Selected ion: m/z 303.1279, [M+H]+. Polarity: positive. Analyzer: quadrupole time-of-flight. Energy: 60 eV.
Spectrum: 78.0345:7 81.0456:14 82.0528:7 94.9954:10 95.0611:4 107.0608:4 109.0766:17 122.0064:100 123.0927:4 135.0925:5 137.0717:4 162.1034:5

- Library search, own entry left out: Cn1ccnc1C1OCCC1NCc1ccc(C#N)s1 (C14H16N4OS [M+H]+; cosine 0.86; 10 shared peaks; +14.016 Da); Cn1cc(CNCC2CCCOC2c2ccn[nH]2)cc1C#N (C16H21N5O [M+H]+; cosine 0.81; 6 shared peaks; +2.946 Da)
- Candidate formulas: C15H24ClO2P (+1.3 ppm), C9H17F3N4O4 (+1.4 ppm), C15H18N4OS (+1.6 ppm), C12H16F6N2 (-3.8 ppm), C9H18ClF3N6 (-9.0 ppm); 40 CHNOPSFCl formulas within 10 ppm
- Molecular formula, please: C15H18N4OS
- Main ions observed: 122.0064 C6H4NS+, 109.0766 C6H9N2+, 81.0456 C4H5N2+
- Enter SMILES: CCn1ccnc1C1OCCC1NCc1cc(C#N)cs1
